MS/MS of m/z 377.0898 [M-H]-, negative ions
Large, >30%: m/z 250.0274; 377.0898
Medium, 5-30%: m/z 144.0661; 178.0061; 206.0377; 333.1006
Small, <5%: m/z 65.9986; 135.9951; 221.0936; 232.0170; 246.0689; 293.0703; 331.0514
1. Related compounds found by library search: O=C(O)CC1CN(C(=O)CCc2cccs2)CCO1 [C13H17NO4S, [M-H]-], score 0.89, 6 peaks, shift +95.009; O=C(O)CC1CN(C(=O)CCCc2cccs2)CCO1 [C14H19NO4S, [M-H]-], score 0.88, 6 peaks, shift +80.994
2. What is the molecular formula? C18H19ClN2O5
3. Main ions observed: 333.1006 C17H18ClN2O3-, 293.0703 C14H14ClN2O3-, 206.0377 C11H9ClNO-, 178.0061 C9H5ClNO-, 144.0661 C6H10NO3-
4. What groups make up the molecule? carboxylic acid, amide, benzene ring, morpholine, aryl chloride
5. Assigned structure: O=C(O)CC1CN(C(=O)CCc2ncc(-c3ccccc3Cl)o2)CCO1
6. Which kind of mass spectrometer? Bruker timsTOF Pro 2
7. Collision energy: stepped 20/40/60 eV
8. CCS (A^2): 186.0
